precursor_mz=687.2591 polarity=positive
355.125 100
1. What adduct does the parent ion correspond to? [2M+Na]+
2. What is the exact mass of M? 332.1348
3. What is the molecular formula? C15H19F3N2O3
4. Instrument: Bruker timsTOF Pro 2
5. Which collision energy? 20/40/60 eV combined
6. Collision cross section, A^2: 249.9
